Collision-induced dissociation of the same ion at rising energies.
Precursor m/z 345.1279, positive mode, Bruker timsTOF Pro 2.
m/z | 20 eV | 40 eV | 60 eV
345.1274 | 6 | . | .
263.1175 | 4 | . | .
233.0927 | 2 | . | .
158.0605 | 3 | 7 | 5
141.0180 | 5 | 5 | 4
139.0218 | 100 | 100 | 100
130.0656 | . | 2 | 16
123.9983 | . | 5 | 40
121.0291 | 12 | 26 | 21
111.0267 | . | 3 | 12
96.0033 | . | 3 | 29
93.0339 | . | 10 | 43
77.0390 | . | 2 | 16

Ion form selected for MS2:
[M+H]+
Annotate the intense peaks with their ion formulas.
139.0218 C7H7OS+, 130.0656 C9H8N+, 123.9983 C6H4OS+, 121.0291 C7H5O2+, 111.0267 C6H7S+, 96.0033 C5H4S+, 93.0339 C6H5O+, 77.0390 C6H5+
What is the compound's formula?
C18H20N2O3S
Structure, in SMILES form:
O=C(c1cccc(O)c1)N1CCN(C(=O)c2ccc(CC)s2)CC1
What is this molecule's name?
3-[4-(5-ethylthiophene-2-carbonyl)piperazine-1-carbonyl]phenol
